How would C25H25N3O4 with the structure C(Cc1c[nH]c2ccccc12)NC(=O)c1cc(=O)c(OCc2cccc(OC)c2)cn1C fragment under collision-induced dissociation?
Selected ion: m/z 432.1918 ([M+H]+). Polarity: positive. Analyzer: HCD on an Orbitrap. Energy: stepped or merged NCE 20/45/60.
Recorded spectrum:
#mz Abundance ion
65.038 2 C5H5+
91.054 23 C7H7+
95.049 4 C6H7O+
121.064 100 C8H9O+
169.061 2 C7H9N2O3+
181.061 6 C8H9N2O3+
432.192 55 C25H26N3O4+
